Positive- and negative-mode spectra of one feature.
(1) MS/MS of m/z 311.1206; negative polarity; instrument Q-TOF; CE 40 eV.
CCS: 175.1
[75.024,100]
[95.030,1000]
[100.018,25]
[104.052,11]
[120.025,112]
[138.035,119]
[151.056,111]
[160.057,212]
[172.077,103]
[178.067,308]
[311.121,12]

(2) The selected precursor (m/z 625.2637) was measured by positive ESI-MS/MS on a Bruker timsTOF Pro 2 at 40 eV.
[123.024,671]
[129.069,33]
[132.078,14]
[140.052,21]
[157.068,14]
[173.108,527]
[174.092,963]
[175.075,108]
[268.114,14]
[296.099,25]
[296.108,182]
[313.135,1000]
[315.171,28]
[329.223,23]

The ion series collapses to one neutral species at 312.1279 from 311.1206 as [M-H]-, 312.1282 from 625.2637 as [2M+H]+.
- Give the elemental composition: C18H17FN2O2
- For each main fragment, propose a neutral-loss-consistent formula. from the [M-H]- precursor, 178.067 C10H9FNO-; 172.077 C11H10NO-; 160.057 C10H7FN-; 120.025 C7H3FN-; 95.030 C6H4F-
- Structure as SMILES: O=C1CCC(NC(=O)c2cccc(F)c2)C(c2ccccc2)N1
- Name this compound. rac-3-fluoro-N-[(2R,3S)-6-oxo-2-phenylpiperidin-3-yl]benzamide
